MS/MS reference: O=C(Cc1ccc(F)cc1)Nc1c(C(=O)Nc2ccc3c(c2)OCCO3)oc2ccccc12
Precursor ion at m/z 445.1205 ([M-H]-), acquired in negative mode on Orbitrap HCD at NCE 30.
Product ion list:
{{132.0448, 64} C8H6NO-; {135.0246, 64}; {309.0880, 999} C17H13N2O4-}
